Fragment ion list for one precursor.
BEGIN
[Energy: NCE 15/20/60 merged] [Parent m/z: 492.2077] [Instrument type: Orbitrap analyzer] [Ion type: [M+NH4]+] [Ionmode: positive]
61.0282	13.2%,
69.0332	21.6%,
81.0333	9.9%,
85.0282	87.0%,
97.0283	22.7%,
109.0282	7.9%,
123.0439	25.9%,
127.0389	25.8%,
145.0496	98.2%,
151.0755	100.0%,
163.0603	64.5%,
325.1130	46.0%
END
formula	C21H30O12
smiles	C=CCc1ccc(OC2OC(CO)C(O)C(O)C2O)c(OC2OC(CO)C(O)C(O)C2O)c1
name	3,4-Dihydroxyallylbenzene 3,4-di-O-glucoside
